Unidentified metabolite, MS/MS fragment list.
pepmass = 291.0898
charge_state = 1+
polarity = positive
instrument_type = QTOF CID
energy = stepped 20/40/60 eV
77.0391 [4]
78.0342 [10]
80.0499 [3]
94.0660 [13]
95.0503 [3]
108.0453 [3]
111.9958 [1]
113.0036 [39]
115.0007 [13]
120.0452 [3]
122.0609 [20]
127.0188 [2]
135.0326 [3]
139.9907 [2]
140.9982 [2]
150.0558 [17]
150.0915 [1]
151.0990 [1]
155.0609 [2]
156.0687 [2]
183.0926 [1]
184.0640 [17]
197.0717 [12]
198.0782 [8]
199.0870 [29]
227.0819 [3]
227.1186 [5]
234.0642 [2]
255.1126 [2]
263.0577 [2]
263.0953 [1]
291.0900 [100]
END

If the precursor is [M+H]+, then M = 291.0898 - 1.0073 = 290.0825 Da.
Taking C15H15ClN2O2 from the 52 candidates at 10 ppm (+1.1 ppm error, RDBE 9).
Fragment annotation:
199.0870 C12H11N2O+, loss of C3H5ClO
150.0558 C8H8NO2+, loss of C7H8ClN
122.0609 C7H8NO+, loss of C8H8ClNO
113.0036 C8HO+, loss of C7H15ClN2O
94.0660 C6H8N+, loss of C9H8ClNO2
Fragments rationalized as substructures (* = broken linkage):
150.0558 *Oc1ccccc1N(C)C(*)=O
122.0609 *Oc1ccccc1N(*)C
What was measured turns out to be CCOc1ccccc1N(C)C(=O)c1ccncc1Cl, i.e. C15H15ClN2O2.
